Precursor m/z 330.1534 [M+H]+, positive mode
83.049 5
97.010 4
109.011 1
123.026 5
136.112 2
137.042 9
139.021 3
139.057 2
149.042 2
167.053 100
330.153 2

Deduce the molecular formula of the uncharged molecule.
C19H23NO2S
Note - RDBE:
9
Proposed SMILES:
Cc1cc(C)c(NC(=O)C2(c3cccs3)CCOCC2)c(C)c1
Instrument:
Orbitrap ID-X
CE:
30% (normalized)
